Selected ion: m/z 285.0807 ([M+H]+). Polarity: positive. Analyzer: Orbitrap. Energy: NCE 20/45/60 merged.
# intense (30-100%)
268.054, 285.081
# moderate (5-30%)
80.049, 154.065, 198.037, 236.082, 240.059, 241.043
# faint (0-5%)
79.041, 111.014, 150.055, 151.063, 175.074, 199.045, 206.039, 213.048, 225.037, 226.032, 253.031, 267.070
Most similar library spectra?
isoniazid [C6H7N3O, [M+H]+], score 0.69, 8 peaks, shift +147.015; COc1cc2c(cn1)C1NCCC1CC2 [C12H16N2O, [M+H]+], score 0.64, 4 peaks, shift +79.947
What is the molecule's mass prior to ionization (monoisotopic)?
284.0732
State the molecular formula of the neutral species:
C14H12N4OS
Annotate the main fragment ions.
268.054 C14H10N3OS+, 240.059 C13H10N3S+, 175.074 C9H9N3O+, 111.014 C5H5NS+, 80.049 C5H6N+
Can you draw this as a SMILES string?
Cc1ccc2[nH]c(N)nc(=O)c2c1Sc1ccncc1
Proper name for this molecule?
Nolatrexed
